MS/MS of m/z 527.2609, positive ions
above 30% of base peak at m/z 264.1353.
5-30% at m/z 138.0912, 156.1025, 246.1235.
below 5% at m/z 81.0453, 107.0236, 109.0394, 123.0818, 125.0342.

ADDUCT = [2M+H]+
FORMULA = C13H17N3O3
GROUPS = carboxylic acid, amide, piperidine
SMILES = C(CC1CCCCN1C(=O)c1ccnnc1)C(=O)O
INSTRUMENT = Bruker timsTOF Pro 2
COLLISION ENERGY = 20/40/60 eV combined
CCS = 218.2
